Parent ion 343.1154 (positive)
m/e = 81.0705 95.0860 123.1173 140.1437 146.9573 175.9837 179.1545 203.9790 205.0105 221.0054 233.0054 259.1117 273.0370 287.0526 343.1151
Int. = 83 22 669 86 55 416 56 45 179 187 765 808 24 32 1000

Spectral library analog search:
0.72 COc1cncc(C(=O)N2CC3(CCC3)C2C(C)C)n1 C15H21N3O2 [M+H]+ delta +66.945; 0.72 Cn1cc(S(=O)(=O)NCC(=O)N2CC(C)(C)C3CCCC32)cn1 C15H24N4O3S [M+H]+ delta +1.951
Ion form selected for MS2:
[M+H]+
What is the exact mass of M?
342.1072
Which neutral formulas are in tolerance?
C13H16F2N6OS (+2.0 ppm), C12H20F6O2S (-2.0 ppm), C15H22N2O3S2 (+2.7 ppm), C15H14F4N4O (-6.6 ppm), C10H20FN4O6P (-6.8 ppm); 85 CHNOPSFCl formulas within 10 ppm
Which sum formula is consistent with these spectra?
C15H22N2O3S2
From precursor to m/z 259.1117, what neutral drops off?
C4H4S
What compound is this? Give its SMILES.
S(=O)(=O)(NCC(=O)N1CC=C(C(C)(C)C)CC1)c1cccs1
Instrument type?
Bruker timsTOF Pro 2
Collision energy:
20 eV
Collision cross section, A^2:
184.2
